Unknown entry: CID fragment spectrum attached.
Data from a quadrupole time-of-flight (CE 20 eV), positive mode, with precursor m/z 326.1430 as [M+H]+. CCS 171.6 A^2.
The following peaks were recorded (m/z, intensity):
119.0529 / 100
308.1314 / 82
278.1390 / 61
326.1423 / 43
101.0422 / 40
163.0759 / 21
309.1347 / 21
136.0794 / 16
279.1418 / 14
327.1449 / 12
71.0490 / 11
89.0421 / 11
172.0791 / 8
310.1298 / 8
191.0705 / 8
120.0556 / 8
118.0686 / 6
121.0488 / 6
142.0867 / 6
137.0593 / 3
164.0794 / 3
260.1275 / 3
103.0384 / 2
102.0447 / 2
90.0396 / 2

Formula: C16H23NO4S
Groups: amide, alcohol, methoxy, thioether, benzene ring
Smiles: COc1ccc2c(c1)OCC(C(=O)NC(CCO)CSC)C2
